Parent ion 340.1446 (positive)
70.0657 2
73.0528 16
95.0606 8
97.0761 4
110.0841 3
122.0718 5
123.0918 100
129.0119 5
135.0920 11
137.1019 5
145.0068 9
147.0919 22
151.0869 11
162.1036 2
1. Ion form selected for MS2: [M+H]+
2. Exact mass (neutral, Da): 339.1365
3. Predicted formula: C14H21N5O3S
4. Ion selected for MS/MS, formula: C14H22N5O3S+
5. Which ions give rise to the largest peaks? 151.0869 C8H11N2O+, 147.0919 C9H11N2+, 123.0918 C7H11N2+
6. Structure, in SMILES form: COC1CC(c2nc(C)c(C)[nH]2)N(S(=O)(=O)c2ccnn2C)C1
7. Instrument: Bruker timsTOF Pro 2
8. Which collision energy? 40 eV
9. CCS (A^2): 175.7
